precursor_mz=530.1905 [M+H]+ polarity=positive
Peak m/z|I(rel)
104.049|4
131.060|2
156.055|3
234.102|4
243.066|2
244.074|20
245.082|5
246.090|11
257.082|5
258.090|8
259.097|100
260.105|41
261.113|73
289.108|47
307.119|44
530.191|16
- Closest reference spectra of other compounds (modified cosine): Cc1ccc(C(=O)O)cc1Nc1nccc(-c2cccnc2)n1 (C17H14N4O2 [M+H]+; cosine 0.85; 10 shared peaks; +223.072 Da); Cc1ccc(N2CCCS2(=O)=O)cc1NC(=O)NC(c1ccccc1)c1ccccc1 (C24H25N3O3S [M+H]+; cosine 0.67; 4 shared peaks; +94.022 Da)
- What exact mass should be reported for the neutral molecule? 529.1838
- Candidate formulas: C26H32F4NO2PS (+0.9 ppm), C28H22F3N7O (-1.1 ppm), C19H37Cl2F3N3O4P (-3.5 ppm), C19H38Cl2FNO10 (-4.6 ppm); 212 CHNOPSFCl formulas within 5 ppm
- Molecular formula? C28H22F3N7O
- Neutral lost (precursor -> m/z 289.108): C11H10F3N3
- Index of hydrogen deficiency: 20
- What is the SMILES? Cc1cn(-c2cc(NC(=O)c3ccc(C)c(Nc4nccc(-c5cccnc5)n4)c3)cc(C(F)(F)F)c2)cn1
- What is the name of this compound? Nilotinib
- Instrument: Orbitrap ID-X, MSn scans merged into one pseudo-MS2
- Collision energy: stepped or merged NCE 20/40/45/60
